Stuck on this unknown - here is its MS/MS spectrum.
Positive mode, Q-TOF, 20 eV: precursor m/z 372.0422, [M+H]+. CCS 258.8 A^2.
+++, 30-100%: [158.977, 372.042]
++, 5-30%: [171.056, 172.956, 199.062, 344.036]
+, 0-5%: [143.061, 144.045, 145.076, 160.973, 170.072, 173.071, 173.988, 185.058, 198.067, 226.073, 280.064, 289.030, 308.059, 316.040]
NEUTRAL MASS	371.0341
PRECURSOR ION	C17H12Cl2N5O+
FORMULA	C17H11Cl2N5O
SMILES	O=c1c2cnn(-c3ccccc3)c2nnn1Cc1cc(Cl)ccc1Cl
